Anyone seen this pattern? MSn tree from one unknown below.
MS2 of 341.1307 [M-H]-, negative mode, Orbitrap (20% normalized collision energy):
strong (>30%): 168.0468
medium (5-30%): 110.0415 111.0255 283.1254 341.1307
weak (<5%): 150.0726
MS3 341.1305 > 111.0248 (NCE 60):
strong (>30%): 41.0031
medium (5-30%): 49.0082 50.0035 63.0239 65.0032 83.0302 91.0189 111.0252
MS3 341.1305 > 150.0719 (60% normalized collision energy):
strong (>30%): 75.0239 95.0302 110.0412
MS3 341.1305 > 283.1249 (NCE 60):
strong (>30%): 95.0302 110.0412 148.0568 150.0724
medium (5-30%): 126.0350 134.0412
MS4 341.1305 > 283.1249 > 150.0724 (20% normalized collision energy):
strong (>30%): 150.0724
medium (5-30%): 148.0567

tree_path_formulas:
C19H18FN2O3- -(C13H14N2O2)-> C6H4FO-
C19H18FN2O3- -(C10H9NO3)-> C9H9FN-
C19H18FN2O3- -(C2H2O2)-> C17H16FN2O- -(C8H7NO)-> C9H9FN-
State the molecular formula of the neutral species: C19H19FN2O3. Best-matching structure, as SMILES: O=C(COc1ccc(F)cc1)NC1CCC(=O)NC1c1ccccc1.
